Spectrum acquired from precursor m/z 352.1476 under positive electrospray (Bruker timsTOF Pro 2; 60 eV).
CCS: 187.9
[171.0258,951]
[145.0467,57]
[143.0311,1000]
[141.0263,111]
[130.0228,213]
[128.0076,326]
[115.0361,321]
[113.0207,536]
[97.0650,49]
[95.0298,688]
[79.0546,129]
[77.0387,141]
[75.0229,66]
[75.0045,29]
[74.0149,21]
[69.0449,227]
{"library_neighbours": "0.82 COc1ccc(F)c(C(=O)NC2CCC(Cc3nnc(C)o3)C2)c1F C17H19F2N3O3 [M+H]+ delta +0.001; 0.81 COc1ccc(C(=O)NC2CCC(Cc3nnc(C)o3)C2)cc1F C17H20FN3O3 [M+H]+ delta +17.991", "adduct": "[M+H]+", "candidate_formulas": "C17H19F2N3O3 (+2.5 ppm), C14H26ClN3O3S (+5.6 ppm), C11H24ClF2N3O5 (+8.7 ppm); 63 CHNOPSFCl formulas within 10 ppm", "formula": "C17H19F2N3O3", "fragments": "171.0258 C8H5F2O2+; 143.0311 C7H5F2O+; 113.0207 C6H3F2+", "diagnostic_ions": "77.0387 = phenyl", "rdbe": "9", "groups": "amide, alcohol, methoxy, benzene ring, imidazole, aryl fluoride", "smiles": "COc1cc(C(=O)NC2CC(Cn3ccnc3)CC2O)cc(F)c1F"}
